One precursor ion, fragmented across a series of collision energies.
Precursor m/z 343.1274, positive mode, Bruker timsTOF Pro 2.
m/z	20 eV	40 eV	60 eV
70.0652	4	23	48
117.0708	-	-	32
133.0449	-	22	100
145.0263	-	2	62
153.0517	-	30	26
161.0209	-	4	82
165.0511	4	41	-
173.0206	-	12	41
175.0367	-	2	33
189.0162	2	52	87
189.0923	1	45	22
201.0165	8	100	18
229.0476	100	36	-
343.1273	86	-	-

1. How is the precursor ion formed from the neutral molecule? [M+H]+
2. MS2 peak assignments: 229.0476 C11H8F3O2+, 201.0165 C9H4F3O2+, 189.0162 C8H4F3O2+, 175.0367 C8H6F3O+, 173.0206 C8H4F3O+, 165.0511 C10H7F2+, 161.0209 C7H4F3O+, 145.0263 C7H4F3+
3. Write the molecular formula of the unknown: C16H17F3N2O3
4. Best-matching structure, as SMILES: C=CCOc1ccc(C(F)(F)F)cc1C(=O)NC1CCC(=O)NC1
5. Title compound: N-(6-oxopiperidin-3-yl)-2-(prop-2-en-1-yloxy)-5-(trifluoromethyl)benzamide
